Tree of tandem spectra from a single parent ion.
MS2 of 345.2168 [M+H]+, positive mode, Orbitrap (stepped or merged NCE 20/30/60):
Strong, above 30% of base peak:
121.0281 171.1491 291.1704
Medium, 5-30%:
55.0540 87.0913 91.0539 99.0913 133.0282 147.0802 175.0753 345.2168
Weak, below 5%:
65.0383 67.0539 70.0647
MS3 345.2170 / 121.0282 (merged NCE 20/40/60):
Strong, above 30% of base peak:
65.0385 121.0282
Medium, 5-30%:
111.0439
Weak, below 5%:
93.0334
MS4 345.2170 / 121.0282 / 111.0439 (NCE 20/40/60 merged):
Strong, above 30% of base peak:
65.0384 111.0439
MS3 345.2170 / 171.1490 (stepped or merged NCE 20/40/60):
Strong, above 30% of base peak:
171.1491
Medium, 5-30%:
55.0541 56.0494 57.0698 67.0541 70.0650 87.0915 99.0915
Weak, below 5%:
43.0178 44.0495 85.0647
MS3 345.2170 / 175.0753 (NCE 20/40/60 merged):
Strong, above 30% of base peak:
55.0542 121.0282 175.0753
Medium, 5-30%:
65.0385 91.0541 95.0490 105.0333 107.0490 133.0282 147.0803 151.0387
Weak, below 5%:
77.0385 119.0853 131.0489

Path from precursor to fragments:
C20H29N2O3+, minus C13H24N2O gives C7H5O2+
C20H29N2O3+, minus C11H10O2 gives C9H19N2O+
C20H29N2O3+, minus C9H18N2O gives C11H11O2+
Formula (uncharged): C20H28N2O3
Connectivity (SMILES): O=C(c1ccccc1OCC1CC1)N1CCN(C2CCOCC2)CC1
What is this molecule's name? 1-[2-(cyclopropylmethoxy)benzoyl]-4-(oxan-4-yl)piperazine
